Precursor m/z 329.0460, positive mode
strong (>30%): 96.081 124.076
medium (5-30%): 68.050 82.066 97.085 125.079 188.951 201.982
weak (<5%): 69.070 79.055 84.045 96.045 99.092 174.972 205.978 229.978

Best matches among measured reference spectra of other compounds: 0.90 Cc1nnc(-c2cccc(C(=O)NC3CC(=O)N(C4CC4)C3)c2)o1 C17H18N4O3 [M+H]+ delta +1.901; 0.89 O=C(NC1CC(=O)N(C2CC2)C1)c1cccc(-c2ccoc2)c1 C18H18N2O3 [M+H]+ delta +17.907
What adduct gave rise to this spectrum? [M+H]+
Composition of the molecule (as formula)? C14H14Cl2N2O3
Peak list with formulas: 201.982 C8H6Cl2NO+, 188.951 C7H3Cl2O2+, 174.972 C7H5Cl2O+, 124.076 C7H10NO+, 96.081 C6H10N+, 96.045 C5H6NO+, 82.066 C5H8N+, 68.050 C4H6N+
Neutral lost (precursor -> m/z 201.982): C6H9NO2
Report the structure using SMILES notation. C1CC1N1CC(NC(=O)c2c(O)cc(Cl)cc2Cl)CC1=O
Known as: 2,4-dichloro-N-(1-cyclopropyl-5-oxopyrrolidin-3-yl)-6-hydroxybenzamide
Which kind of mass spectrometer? Bruker timsTOF Pro 2
CE: 40 eV
Collision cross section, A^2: 174.9
